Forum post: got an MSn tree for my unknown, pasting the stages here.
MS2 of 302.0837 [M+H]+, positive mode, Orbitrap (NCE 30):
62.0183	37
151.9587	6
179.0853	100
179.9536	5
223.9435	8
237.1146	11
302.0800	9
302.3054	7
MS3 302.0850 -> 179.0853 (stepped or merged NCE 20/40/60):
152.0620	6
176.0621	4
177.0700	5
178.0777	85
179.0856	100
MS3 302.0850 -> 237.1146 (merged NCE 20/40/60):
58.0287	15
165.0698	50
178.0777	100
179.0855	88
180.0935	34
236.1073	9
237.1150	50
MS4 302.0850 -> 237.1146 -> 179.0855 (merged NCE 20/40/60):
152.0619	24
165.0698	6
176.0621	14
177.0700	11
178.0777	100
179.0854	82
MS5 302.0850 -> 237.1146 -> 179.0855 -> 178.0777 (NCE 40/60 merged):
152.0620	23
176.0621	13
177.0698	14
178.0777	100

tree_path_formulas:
C16H16NO3S+ -(C2H5NO3S)-> C14H11+
C16H16NO3S+ -(HO2S)-> C16H15NO+ -(C2H4NO)-> C14H11+ -(H)-> C14H10+
formula	C16H15NO3S
smiles	CNC(=O)C1c2ccccc2-c2ccccc2CS1(=O)=O
